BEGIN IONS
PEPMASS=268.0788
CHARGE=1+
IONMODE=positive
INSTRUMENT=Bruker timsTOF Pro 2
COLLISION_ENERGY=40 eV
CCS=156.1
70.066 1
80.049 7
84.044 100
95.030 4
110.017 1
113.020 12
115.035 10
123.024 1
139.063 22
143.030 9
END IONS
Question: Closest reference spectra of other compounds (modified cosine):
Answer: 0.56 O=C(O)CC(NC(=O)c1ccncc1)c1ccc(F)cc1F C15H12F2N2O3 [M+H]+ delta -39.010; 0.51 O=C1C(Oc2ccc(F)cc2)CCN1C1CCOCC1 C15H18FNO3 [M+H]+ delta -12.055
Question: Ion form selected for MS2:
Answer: [M+H-H2O]+
Question: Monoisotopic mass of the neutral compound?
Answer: 285.0813
Question: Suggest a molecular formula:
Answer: C13H13F2NO4
Question: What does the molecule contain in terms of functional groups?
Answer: carboxylic acid, amide, benzene ring, aryl fluoride
Question: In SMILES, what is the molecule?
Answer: O=C(COc1ccc(F)cc1F)NC1CC(C(=O)O)C1
